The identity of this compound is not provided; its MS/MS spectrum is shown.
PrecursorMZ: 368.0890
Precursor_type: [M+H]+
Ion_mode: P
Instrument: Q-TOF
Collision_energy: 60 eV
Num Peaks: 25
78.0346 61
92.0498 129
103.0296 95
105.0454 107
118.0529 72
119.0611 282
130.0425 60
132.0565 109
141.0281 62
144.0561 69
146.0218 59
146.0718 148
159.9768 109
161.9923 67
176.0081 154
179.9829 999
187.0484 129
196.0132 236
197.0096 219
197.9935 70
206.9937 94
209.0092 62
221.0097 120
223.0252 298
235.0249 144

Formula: C16H13ClF3N5
Name: 5-{4-[3-chloro-5-(trifluoromethyl)pyridin-2-yl]piperazin-1-yl}pyridine-2-carbonitrile
Smiles: c1nc(N2CCN(c3ccc(C#N)nc3)CC2)c(Cl)cc1C(F)(F)F
